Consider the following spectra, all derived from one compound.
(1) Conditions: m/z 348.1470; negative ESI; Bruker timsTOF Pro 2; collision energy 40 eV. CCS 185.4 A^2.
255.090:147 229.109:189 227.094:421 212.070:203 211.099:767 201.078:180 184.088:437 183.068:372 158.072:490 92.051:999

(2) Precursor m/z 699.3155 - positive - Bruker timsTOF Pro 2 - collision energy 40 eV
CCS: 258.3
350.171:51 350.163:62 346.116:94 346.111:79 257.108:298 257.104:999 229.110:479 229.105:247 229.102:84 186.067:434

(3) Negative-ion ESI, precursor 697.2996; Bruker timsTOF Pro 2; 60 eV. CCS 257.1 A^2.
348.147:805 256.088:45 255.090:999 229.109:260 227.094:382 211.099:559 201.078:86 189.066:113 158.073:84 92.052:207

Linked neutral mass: 349.1543 from 348.1470 as [M-H]-; 349.1541 from 699.3155 as [2M+H]+; 349.1534 from 697.2996 as [2M-H]-
{"formula": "C19H19N5O2", "fragments": "from the [2M-H]- precursor, 348.147 C19H18N5O2-, 255.090 C13H11N4O2-, 229.109 C12H13N4O-, 227.094 C12H11N4O-, 211.099 C12H11N4-", "smiles": "[nH]1nc(-c2cccc(C(=O)NC(C)C(=O)Nc3ccccc3)c2)nc1C"}
